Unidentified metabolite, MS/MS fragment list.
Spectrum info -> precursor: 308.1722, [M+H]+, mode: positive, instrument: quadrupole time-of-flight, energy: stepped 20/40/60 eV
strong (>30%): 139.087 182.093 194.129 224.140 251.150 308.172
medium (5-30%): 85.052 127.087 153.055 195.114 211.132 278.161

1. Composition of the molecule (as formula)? C14H21N5O3
2. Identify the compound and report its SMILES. COCCn1cc(C2OCCC2NCc2nonc2C)cn1
